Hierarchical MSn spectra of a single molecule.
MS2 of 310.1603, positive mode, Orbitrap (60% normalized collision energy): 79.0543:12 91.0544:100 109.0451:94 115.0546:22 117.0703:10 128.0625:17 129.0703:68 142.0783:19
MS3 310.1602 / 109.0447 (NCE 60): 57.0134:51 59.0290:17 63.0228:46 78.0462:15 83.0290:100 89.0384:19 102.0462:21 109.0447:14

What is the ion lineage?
C20H21FNO+, minus C13H15NO gives C7H6F+
ADDUCT: [M+H]+
FORMULA: C20H20FNO
SMILES: O=C(Cc1ccc(F)cc1)N1CC2(CC(c3ccccc3)C2)C1
